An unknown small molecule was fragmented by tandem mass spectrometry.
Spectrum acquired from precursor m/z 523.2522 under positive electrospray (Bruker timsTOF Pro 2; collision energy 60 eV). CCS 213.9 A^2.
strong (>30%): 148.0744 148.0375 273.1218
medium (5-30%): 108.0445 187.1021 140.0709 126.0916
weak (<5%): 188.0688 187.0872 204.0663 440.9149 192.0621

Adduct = [2M+Na]+
Precursor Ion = C26H36N4NaO6+
Fragments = 273.1218 C13H18N2NaO3+; 148.0744 C7H11NNaO+; 148.0375 C6H7NNaO2+
Formula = C13H18N2O3
Smiles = CC(CN(C(=O)c1cccn1C)C1CC1)C(=O)O
